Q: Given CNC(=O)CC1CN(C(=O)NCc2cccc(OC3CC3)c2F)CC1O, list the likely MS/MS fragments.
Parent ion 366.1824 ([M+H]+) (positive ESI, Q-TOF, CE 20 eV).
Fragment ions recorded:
128.0711 6% <C6H10NO2+>; 141.1026 4% <C7H13N2O+>; 159.1135 100% <C7H15N2O2+>; 165.0716 4% <C10H10FO+>; 185.0928 28%; 323.1773 4%; 348.1723 6% <C18H23FN3O3+>; 349.1614 4%; 366.1833 17% <C18H25FN3O4+>
CCS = 186.9
